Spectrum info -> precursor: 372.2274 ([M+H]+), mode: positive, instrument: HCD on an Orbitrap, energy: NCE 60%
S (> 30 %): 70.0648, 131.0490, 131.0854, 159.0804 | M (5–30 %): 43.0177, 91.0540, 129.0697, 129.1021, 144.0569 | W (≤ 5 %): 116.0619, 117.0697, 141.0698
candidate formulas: C13H33N5O5S (-0.3 ppm), C21H29N3O3 (-2.1 ppm), C15H34ClN3O5 (+3.8 ppm), C14H29N9OS (-3.9 ppm), C15H35Cl2N5O (-4.7 ppm); 21 CHNOPSFCl formulas within 5 ppm
formula: C21H29N3O3
fragments: 159.0804 C11H11O+; 131.0854 C10H11+; 131.0490 C9H7O+; 91.0540 C7H7+; 70.0648 C4H8N+
rdbe: 9
groups: amide, urea, benzene ring, pyrrolidine, furan
smiles: CCc1oc2ccccc2c1CN(C)C(=O)C1CCCN1C(=O)NC(C)C
